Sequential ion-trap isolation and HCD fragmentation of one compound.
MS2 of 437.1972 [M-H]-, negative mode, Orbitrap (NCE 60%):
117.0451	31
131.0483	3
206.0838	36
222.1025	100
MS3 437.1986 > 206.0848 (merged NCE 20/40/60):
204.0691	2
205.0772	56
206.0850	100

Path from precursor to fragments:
C27H25N4O2- -(C13H15N2O2)-> C14H10N2-
Give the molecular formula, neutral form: C27H26N4O2. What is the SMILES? c1ccc2nc(C(NC(=O)Cc3cn(CCOC)c4ccccc34)c3ccccc3)[nH]c2c1.
